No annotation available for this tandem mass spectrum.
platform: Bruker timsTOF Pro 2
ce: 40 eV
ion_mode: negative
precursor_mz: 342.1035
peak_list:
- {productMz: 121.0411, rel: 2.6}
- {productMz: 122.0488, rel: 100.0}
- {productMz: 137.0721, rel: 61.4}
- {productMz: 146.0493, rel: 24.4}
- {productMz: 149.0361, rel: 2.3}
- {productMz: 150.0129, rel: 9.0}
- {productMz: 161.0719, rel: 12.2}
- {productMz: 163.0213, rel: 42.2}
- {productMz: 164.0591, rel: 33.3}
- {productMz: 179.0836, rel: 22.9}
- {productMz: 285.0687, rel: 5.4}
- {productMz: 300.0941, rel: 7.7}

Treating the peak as [M-H]- leaves a neutral of 342.1035 + 1.0073 = 343.1108 Da.
Accurate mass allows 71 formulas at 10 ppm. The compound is C16H17N5O2S (+1.4 ppm, 11 rings plus double bonds).
The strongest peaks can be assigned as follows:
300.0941 C14H14N5OS-, loss of ketene (C2H2O)
179.0836 C9H11N2O2-, loss of C7H5N3S
161.0719 C9H9N2O-, loss of C7H7N3OS
150.0129 C6H4N3S-, loss of C10H12N2O2
137.0721 C7H9N2O-, loss of C9H7N3OS
Putative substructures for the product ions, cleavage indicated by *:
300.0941 *Nc1ccc(OC)cc1NCc1nc(-c2cccs2)n[nH]1
179.0836 *Nc1cc(OC)ccc1NC(C)=O
161.0719 *CNc1cc(*)ccc1NC(C)=O
150.0129 *c1nc(-c2cccs2)n[nH]1
These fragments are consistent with N-[4-methoxy-2-({[3-(thiophen-2-yl)-1H-1,2,4-triazol-5-yl]methyl}amino)phenyl]acetamide, C16H17N5O2S (c1(-c2cccs2)n[nH]c(CNc2cc(OC)ccc2NC(C)=O)n1).
